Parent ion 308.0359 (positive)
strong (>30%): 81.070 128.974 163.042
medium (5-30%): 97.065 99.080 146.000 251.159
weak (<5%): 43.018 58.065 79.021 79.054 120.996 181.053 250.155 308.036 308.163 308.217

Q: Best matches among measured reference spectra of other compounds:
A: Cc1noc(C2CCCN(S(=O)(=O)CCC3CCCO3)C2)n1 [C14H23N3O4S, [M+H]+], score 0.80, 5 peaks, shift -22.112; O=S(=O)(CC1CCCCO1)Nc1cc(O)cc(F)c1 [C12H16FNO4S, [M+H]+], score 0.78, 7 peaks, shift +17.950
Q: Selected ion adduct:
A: [M+H]+
Q: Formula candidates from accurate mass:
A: C11H14ClNO5S (+1.6 ppm), C9H7F6NO4 (+2.3 ppm), C15H11F2NS2 (-4.8 ppm); 33 CHNOPSFCl formulas within 5 ppm
Q: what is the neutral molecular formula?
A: C11H14ClNO5S
Q: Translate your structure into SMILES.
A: O=C(NS(=O)(=O)CC1CCCCO1)c1ccc(Cl)o1
Q: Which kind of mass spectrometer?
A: Orbitrap ID-X
Q: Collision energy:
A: NCE 15%
